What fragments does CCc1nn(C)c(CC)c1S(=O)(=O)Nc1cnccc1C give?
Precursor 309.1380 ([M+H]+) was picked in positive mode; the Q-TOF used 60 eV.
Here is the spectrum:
#1 79.043: 11 "C5H5N+"
#2 80.051: 81 "C5H6N+"
#3 83.062: 4
#4 107.061: 55 "C6H7N2+"
#5 108.069: 100 "C6H8N2+"
#6 111.093: 7 "C6H11N2+"
#7 137.108: 4 "C8H13N2+"
#8 139.124: 6 "C8H15N2+"
CCS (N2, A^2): 173.9
